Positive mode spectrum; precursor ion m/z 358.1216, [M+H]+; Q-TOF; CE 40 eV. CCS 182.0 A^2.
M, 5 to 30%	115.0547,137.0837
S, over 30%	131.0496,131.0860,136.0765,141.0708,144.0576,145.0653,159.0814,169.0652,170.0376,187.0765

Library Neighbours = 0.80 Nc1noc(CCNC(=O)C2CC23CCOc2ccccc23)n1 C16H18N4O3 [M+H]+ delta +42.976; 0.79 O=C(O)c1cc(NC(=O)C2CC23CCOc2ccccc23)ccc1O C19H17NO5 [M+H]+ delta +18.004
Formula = C20H20ClNO3
Fragments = 187.0765 C12H11O2+, 170.0376 C8H9ClNO+, 169.0652 C12H9O+, 159.0814 C11H11O+, 144.0576 C7H11ClN+, 141.0708 C11H9+, 136.0765 C8H10NO+, 131.0860 C10H11+
Rdbe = 11
Smiles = COc1cc(Cl)c(NC(=O)C2CC23CCOc2ccccc23)cc1C
